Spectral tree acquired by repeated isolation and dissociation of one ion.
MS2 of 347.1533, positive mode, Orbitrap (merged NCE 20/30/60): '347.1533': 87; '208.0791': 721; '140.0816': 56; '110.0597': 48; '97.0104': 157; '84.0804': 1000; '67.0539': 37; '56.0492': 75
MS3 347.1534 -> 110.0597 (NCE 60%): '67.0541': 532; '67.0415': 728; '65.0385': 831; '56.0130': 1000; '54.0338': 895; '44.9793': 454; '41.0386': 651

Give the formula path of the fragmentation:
C17H23N4O2S+ -(C11H15N3OS)-> C6H8NO+
1. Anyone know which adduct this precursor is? [M+H]+
2. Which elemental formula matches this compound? C17H22N4O2S
3. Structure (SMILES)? CN(C)c1nccnc1OC1CCCN(C(=O)Cc2cccs2)C1
